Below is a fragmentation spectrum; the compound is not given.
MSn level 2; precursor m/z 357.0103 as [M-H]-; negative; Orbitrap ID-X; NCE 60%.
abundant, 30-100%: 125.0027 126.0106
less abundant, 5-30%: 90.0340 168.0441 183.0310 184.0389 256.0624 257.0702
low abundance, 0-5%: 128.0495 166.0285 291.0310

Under [M-H]-, neutral M equals 357.0103 + 1.0073 = 358.0176 Da.
Tolerance 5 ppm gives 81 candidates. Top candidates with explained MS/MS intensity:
C8H12F5N2O4PS +0.1 ppm, 87%
C16H11N2O4PS -0.4 ppm, 87%
C17H11ClN2O3S -0.9 ppm, 100%
C8H13ClFN6O3PS -1.2 ppm, 100%
C9H13Cl2FN6O2S -1.7 ppm, 100%
Result: C17H11ClN2O3S (-0.9 ppm, RDBE 13). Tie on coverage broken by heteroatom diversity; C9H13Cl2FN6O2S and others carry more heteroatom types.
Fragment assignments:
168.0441 C11H6NO-, loss of C6H4ClNO2S
90.0340 C6H4N-, loss of C11H6ClNO3S
Structure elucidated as c12cc(S(=O)(=O)Nc3ccccc3Cl)cc3cccc(c13)NC2=O; its formula is C17H11ClN2O3S.
